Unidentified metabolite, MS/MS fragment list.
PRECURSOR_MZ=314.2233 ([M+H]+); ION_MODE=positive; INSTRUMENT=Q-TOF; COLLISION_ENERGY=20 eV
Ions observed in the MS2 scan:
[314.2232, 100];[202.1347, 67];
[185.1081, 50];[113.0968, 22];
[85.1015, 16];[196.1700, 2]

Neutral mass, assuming [M+H]+: 314.2233 - 1.0073 = 313.2160 Da.
Neutral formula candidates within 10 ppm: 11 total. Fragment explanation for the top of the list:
C16H28FN3O2 -1.7 ppm, 100%
C19H27N3O +2.0 ppm, 100%
C9H25F2N9O +3.2 ppm, 25%
C17H32NO2P -3.3 ppm, 100%
C18H32ClNO -3.9 ppm, 100%
Equal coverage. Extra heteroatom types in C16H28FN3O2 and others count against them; C19H27N3O stands (+2.0 ppm, RDBE 8).
Annotated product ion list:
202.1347 C12H16N3+, loss of C7H12O
185.1081 C12H13N2+, loss of C7H15NO
113.0968 C7H13O+, loss of C12H15N3
85.1015 C6H13+, loss of C13H15N3O
Each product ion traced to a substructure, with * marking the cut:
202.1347 *NC1CCN(c2ccc(C#N)cc2)CC1
185.1081 *C1CCN(c2ccc(C#N)cc2)CC1
113.0968 *C(=O)CC(CC)CC
85.1015 *CC(CC)CC
This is N-[1-(4-cyanophenyl)piperidin-4-yl]-3-ethylpentanamide (C19H27N3O): CCC(CC)CC(=O)NC1CCN(c2ccc(C#N)cc2)CC1
